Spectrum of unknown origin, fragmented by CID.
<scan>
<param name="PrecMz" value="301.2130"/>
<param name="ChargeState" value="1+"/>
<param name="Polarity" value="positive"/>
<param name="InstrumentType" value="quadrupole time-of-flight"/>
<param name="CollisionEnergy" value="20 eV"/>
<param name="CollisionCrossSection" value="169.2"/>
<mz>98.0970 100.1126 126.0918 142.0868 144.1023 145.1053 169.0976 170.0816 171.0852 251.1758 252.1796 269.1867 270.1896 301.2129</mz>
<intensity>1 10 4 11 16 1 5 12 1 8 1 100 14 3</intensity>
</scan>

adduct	[M+H]+
formula	C15H28N2O4
smiles	CCC(CC)(CNC(=O)N1CCC(C)C(C(=O)O)C1)OC
